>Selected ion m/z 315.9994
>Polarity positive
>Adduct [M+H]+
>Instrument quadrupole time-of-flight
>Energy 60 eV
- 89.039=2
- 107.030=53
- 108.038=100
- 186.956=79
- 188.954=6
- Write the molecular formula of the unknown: C12H11BrFNO3
- Report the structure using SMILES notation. O=C(O)C1(C(=O)NCc2ccc(F)cc2Br)CC1
